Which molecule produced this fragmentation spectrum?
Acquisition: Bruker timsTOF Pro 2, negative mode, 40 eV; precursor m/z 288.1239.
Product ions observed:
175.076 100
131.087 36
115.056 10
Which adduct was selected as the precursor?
[M-H]-
From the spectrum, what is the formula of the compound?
C16H19NO4
Candidate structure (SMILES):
Cc1ccccc1C1CC1C(=O)N1CCOCC1C(=O)O
What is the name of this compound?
4-[2-(2-methylphenyl)cyclopropanecarbonyl]morpholine-3-carboxylic acid
